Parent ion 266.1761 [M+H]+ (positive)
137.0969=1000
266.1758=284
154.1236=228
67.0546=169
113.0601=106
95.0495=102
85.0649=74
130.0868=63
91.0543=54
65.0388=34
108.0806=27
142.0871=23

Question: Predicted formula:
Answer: C15H23NO3
Question: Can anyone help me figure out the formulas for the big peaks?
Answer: 154.1236 C9H16NO+; 137.0969 C9H13O+; 113.0601 C6H9O2+; 95.0495 C6H7O+; 67.0546 C5H7+
Question: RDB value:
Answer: 5
Question: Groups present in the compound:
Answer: amide
Question: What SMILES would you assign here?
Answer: O=C(C1CCCOC1)N1CC2(CCCO2)C1C1CC1
Question: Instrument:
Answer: Bruker timsTOF Pro 2
Question: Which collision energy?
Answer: 20/40/60 eV combined
Question: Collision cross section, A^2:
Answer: 158.7
